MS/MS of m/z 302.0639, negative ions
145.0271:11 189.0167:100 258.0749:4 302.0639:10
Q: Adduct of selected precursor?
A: [M-H]-
Q: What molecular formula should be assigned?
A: C13H12F3NO4
Q: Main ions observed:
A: 258.0749 C12H11F3NO2-; 145.0271 C7H4F3-
Q: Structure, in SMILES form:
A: O=C(O)C1COCCN1C(=O)c1cccc(C(F)(F)F)c1
Q: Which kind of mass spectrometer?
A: Bruker timsTOF Pro 2
Q: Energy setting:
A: 20 eV
Q: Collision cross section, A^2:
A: 165.1
